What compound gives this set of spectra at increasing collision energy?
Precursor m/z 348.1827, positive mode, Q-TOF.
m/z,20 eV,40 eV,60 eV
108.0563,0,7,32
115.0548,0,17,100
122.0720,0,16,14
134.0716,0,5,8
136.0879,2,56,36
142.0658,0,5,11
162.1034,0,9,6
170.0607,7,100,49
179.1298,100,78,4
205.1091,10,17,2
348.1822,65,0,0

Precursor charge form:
[M+H]+
Formula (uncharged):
C20H21N5O
Proposed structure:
O=C(c1ccc(-c2ccccc2)[nH]1)N1CCCN(c2cccnn2)CC1
Proposed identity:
1-(5-phenyl-1H-pyrrole-2-carbonyl)-4-(pyridazin-3-yl)-1,4-diazepane
